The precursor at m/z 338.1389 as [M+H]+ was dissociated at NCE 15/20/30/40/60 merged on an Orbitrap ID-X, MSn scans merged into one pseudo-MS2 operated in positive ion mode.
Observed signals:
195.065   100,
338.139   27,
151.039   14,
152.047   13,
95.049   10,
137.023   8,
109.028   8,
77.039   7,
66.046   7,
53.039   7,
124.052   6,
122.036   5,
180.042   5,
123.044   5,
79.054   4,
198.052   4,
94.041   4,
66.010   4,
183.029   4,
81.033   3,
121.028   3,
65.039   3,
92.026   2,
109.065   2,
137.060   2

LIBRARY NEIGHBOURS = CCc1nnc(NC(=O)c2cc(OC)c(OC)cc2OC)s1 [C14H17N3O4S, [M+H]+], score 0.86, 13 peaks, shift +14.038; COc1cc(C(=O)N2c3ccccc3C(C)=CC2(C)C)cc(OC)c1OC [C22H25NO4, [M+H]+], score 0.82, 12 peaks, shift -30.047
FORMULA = C20H19NO4
FRAGMENTS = 195.065 C10H11O4+; 152.047 C8H8O3+; 151.039 C8H7O3+
DIAGNOSTIC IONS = 77.039 = phenyl
SMILES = COc1cc(OC)c(C(=O)Nc2cccc3ccccc23)cc1OC
